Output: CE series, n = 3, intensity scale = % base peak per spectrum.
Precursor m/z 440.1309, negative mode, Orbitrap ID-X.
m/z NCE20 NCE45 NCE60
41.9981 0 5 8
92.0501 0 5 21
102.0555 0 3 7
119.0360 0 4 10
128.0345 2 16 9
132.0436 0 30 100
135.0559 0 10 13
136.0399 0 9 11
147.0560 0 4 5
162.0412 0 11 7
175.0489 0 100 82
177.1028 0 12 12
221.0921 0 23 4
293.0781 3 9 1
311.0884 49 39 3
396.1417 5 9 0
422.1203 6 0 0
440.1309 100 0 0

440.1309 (C19H18N7O6-) rules the low-energy spectrum, and 132.0436 (C6H4N4-) rules the high-energy one.
Which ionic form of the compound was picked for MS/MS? [M-H]-. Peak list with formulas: 177.1028 C10H13N2O-, 175.0489 C6H9NO5-, 135.0559 C7H7N2O-, 132.0436 C6H4N4-, 92.0501 C6H6N-. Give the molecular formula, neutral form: C19H19N7O6. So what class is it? Carboxylic acids and derivatives / Amino acids, peptides, and analogues. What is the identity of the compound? 2-((4-((2-Amino-4-Oxo-1H-Pteridin-6-Yl)Methylamino)Benzoyl)Amino)Pentanedioic Acid. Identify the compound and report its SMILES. Nc1nc(=O)c2nc(CNc3ccc(C(=O)NC(CCC(=O)O)C(=O)O)cc3)cnc2[nH]1. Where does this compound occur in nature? Arabidopsis thaliana, Angelica sinensis, among others.
